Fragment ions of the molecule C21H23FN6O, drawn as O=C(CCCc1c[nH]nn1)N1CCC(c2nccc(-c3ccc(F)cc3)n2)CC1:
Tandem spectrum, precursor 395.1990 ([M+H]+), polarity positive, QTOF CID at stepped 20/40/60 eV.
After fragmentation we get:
over 30%: 241.114 [C15H14FN2+] / 258.141 [C15H17FN3+]. 5 to 30%: 82.066 [C5H8N+] / 138.067 [C6H8N3O+] / 212.076 [C13H9FN2+] / 213.083 [C13H10FN2+] / 215.099 [C13H12FN2+] / 225.083 [C14H10FN2+] / 226.090 [C14H11FN2+] / 256.125 [C15H15FN3+] / 367.194 / 395.200 [C21H24FN6O+]. up to 5%: 80.050 / 227.097 [C14H12FN2+] / 312.152 [C18H19FN3O+].
CCS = 199.1
